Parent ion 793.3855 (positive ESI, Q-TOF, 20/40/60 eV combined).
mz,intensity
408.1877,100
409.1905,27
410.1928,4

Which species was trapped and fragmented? [2M+Na]+. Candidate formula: C19H26F3N3O2.
